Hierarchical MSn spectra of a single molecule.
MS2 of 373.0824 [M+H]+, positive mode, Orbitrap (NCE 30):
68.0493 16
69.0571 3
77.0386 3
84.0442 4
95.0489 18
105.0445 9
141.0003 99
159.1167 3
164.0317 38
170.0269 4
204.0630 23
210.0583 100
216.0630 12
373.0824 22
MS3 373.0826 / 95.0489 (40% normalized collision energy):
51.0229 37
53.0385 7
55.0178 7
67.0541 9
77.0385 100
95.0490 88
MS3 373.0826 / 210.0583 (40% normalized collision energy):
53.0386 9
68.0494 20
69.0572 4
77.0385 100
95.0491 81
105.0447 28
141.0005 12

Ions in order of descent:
C16H16F3N2O3S+, minus C6H4F3NO gives C10H12NO2S+
Q: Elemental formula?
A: C16H15F3N2O3S
Q: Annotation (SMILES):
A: O=S(=O)(c1ccccc1)N1CCC(Oc2cc(C(F)(F)F)ccn2)C1
